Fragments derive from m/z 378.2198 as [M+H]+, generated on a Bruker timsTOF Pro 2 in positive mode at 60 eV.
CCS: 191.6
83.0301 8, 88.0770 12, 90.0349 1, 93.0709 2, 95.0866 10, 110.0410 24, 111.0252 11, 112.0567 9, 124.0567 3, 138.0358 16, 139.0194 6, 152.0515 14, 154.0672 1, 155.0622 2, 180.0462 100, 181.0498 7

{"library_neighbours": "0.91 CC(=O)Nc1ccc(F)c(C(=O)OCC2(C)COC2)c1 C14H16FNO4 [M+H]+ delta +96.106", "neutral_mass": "377.2115", "candidate_formulas": "C15H31F4N3OS (+0.3 ppm), C20H28FN3O3 (+2.8 ppm), C19H36ClNO2S (-8.0 ppm); 44 CHNOPSFCl formulas within 10 ppm", "formula": "C20H28FN3O3", "groups": "amide, tertiary amine, benzene ring, morpholine, aryl fluoride", "smiles": "CC(=O)Nc1ccc(F)c(C(=O)NCC2(N3CCOCC3)CCCCC2)c1"}
